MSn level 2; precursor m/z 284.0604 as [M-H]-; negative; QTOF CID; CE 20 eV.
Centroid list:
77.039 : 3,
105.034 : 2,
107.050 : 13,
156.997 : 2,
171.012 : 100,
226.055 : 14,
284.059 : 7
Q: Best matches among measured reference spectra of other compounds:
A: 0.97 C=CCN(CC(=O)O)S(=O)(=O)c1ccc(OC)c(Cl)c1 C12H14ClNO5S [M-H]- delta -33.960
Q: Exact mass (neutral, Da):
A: 285.0671
Q: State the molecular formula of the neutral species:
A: C12H15NO5S
Q: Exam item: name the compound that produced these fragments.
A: 2-[N-(prop-2-en-1-yl)-2-methoxybenzenesulfonamido]acetic acid
Q: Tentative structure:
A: C=CCN(CC(=O)O)S(=O)(=O)c1ccccc1OC
